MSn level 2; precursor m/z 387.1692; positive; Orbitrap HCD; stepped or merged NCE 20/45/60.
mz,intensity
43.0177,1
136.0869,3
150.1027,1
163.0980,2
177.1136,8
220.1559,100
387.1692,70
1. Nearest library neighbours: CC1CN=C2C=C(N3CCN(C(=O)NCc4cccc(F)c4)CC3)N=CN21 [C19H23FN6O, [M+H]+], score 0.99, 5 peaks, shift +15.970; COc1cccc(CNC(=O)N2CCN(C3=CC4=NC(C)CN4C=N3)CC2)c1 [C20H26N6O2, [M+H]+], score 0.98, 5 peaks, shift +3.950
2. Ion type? [M+H]+
3. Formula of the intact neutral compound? C19H23ClN6O
4. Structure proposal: c1(NC(=O)N2CCN(C3=CC4=NC(C)CN4C=N3)CC2)ccc(Cl)cc1C
5. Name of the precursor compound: N-(4-CHLORO-2-METHYLPHENYL)-4-{2-METHYL-2H,3H-IMIDAZO[1,2-C]PYRIMIDIN-7-YL}PIPERAZINE-1-CARBOXAMIDE
